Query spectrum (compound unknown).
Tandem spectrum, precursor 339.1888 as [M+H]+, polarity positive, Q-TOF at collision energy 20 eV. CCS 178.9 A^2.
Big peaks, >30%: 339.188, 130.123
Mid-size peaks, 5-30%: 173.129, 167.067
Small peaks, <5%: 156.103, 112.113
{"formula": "C18H24F2N2O2", "smiles": "CC1CC(CO)CN(C(=O)NC2CCCc3c(F)cc(F)cc32)C1", "name": "N-[(1R)-5,7-difluoro-1,2,3,4-tetrahydronaphthalen-1-yl]-3-(hydroxymethyl)-5-methylpiperidine-1-carboxamide"}
